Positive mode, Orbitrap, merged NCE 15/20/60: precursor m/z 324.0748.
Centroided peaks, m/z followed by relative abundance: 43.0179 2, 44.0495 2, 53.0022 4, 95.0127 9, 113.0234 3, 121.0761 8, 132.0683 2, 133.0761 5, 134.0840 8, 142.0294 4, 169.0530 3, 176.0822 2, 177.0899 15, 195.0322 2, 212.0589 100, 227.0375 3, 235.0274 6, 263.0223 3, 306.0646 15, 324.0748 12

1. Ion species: [M+H]+
2. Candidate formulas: C14H14ClN3O4 (+0.7 ppm), C11H16F2N3O2PS (+2.0 ppm), C15H9F4N3O (-2.0 ppm), C16H5N9 (+2.3 ppm), C12H19ClNO5P (-4.4 ppm); 40 CHNOPSFCl formulas within 5 ppm
3. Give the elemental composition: C14H14ClN3O4
4. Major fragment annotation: 306.0646 C14H13ClN3O3+, 235.0274 C11H8ClN2O2+, 212.0589 C9H11ClN3O+, 142.0294 C9H4NO+, 134.0840 C8H10N2+, 133.0761 C8H9N2+, 95.0127 C5H3O2+, 53.0022 C3HO+
5. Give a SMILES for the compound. O=C1NCCN1c1cc(NC(=O)C2(C(=O)O)CC2)ccc1Cl
